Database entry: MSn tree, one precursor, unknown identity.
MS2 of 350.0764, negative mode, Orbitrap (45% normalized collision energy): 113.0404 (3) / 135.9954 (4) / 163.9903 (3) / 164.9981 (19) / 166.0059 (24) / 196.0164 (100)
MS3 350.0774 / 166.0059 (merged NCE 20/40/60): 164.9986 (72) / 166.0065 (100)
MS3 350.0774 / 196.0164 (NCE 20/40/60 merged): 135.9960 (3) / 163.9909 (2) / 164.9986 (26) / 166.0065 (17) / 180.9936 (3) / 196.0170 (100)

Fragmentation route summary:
C15H16ClF3NO3-, minus C7H11F3O2 gives C8H5ClNO-
C15H16ClF3NO3-, minus C6H9F3O gives C9H7ClNO2-
ADDUCT	[M-H]-
FORMULA	C15H17ClF3NO3
SMILES	c1(COC)cc(Cl)ccc1NC(=O)C1(C(F)(F)F)CCOCC1
